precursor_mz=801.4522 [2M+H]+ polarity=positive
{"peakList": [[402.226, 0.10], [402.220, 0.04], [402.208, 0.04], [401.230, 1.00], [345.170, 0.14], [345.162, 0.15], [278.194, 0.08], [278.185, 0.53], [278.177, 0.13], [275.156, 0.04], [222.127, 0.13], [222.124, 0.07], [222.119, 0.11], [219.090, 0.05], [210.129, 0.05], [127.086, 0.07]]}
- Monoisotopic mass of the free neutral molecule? 400.2223
- Which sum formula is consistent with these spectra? C20H28N6O3
- Proposed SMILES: COCCn1cc(C2C(CNC(=O)c3ccnnc3)CC(=O)N2C(C)(C)C)cn1
- Which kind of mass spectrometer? Bruker timsTOF Pro 2
- Which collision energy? 40 eV
